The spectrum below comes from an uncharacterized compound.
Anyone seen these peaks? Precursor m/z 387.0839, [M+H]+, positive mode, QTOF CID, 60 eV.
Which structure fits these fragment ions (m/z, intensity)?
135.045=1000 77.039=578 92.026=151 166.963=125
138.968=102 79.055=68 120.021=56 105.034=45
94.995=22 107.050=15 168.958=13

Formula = C19H18N2O3S2
Smiles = COc1ccccc1C(=O)N1CCN(C(=O)c2cc3sccc3s2)CC1
